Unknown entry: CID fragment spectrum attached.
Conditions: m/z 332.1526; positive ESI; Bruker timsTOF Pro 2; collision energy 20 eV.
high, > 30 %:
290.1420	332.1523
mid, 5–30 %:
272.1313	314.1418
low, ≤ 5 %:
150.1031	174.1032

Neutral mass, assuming [M+H]+: 332.1526 - 1.0073 = 331.1453 Da.
formula_candidates=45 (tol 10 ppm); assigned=C16H18FN5O2; error=+2.6 ppm; rdbe=10
Main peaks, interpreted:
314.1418 C16H17FN5O+, loss of water (H2O)
290.1420 C14H17FN5O+, loss of ketene (C2H2O)
272.1313 C14H15FN5+, loss of C2H4O2
Candidate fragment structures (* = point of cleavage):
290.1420 *Nc1c[nH]nc1C1CCCN(C(=O)c2ccncc2F)C1
Spectrum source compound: C(=O)(c1ccncc1F)N1CCCC(c2n[nH]cc2NC(C)=O)C1, C16H18FN5O2.
